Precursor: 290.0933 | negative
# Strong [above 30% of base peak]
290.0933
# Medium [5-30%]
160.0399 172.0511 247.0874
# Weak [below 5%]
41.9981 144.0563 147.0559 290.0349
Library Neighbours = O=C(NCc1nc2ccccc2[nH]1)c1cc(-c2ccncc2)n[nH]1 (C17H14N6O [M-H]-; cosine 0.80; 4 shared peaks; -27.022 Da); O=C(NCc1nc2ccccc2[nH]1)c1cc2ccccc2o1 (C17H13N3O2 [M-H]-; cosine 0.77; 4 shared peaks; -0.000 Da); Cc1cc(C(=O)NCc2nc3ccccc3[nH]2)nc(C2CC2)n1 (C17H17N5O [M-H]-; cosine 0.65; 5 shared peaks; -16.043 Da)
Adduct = [M-H]-
Candidate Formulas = C17H13N3O2 (-0.7 ppm), C9H17N5O4S (+1.6 ppm), C10H13N9S (-3.0 ppm), C12H13F4N3O (+3.8 ppm), C11H19Cl2N5 (-4.0 ppm); 18 CHNOPSFCl formulas within 5 ppm
Formula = C17H13N3O2
Smiles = O=C(NCc1nc2ccccc2[nH]1)c1coc2ccccc12
Instrument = Orbitrap ID-X
Collision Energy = 20% (normalized)
